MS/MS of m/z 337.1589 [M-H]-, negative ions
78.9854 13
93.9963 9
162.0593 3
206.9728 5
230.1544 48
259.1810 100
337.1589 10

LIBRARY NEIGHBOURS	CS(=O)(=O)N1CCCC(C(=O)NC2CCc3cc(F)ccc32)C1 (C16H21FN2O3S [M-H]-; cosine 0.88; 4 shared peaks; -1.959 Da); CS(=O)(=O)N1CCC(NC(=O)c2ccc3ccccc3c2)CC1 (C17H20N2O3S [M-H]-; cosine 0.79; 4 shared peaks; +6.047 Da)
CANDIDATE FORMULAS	C17H26N2O3S (-0.7 ppm), C15H28FO5P (+1.0 ppm), C10H20F6N6 (+2.4 ppm), C19H27ClO3 (+3.9 ppm), C12H21F3N6O2 (-4.8 ppm); 22 CHNOPSFCl formulas within 5 ppm
FORMULA	C17H26N2O3S
RDBE	6
SMILES	CCC(NC(=O)C1CCCN(S(C)(=O)=O)C1)c1ccc(C)cc1
INSTRUMENT	Orbitrap ID-X
COLLISION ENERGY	NCE 30%
